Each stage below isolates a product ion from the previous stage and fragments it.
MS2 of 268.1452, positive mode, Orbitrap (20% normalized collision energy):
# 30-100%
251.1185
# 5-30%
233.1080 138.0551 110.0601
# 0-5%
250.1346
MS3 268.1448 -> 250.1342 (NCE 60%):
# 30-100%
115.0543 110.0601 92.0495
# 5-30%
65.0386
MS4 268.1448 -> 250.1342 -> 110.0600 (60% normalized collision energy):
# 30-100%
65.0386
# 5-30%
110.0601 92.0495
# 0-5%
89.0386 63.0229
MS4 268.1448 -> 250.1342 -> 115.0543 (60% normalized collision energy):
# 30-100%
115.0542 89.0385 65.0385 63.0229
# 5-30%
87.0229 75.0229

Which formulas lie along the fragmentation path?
C16H18N3O+ -(H2O)-> C16H16N3+ -(C7H9N3)-> C9H7+
Question: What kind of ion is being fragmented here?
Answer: [M+H]+
Question: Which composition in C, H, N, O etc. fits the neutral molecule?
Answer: C16H17N3O
Question: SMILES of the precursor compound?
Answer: c1cccc2c1C(N)C(NC(=O)c1cccc(C)n1)C2
